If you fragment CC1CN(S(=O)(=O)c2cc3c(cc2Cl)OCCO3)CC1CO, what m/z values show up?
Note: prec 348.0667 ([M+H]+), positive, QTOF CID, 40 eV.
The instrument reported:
m/z 84.0808, 0.026 (C5H10N+) | 96.0812, 0.072 (C6H10N+) | 98.0972, 0.024 (C6H12N+) | 114.0913, 0.091 (C6H12NO+) | 140.9737, 0.193 (C6H2ClO2+) | 169.0057, 1.000 (C8H6ClO2+) | 185.0006, 0.266 | 232.9670, 0.048 (C8H6ClO4S+).
